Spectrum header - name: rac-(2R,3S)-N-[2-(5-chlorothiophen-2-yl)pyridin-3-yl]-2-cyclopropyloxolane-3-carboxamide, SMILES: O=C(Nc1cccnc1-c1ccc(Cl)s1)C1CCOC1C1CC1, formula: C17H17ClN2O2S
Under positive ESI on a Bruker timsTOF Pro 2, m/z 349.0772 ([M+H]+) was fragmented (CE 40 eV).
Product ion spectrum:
strong (>30%): 236.989
medium (5-30%): 218.978 211.010 202.020
weak (<5%): 174.025
CCS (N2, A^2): 178.6
